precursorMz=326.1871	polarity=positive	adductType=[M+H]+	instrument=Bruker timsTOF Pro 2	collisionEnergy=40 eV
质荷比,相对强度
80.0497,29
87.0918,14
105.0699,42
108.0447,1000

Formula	C19H23N3O2
Smiles	[nH]1ccc(C(=O)NC2CCN(C(=O)CCc3ccccc3)C2)c1C
